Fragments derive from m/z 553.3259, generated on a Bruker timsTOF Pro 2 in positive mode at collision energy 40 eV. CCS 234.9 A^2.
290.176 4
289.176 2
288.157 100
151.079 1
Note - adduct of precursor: [2M+Na]+
Which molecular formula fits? C15H23NO3
